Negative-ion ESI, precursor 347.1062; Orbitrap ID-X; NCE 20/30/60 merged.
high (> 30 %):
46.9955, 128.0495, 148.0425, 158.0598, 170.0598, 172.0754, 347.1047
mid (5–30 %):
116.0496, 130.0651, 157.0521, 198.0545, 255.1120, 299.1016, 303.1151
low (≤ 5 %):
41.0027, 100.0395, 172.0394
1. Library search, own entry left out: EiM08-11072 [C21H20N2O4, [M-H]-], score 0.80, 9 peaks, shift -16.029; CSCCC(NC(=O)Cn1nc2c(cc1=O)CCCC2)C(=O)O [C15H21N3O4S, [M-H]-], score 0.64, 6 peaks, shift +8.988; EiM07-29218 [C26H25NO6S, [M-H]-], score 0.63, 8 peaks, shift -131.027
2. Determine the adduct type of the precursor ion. [M-H]-
3. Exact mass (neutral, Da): 348.1144
4. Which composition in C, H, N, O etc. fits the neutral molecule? C17H20N2O4S
5. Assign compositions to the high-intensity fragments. 172.0754 C11H10NO-, 170.0598 C11H8NO-, 148.0425 C5H10NO2S-
6. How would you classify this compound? Organic acids and derivatives > Carboxylic acids and derivatives > Amino acids, peptides, and analogues
7. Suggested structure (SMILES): CSCCC(NC(=O)Cn1cc(C(C)=O)c2ccccc21)C(=O)O
8. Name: EiM08-11071
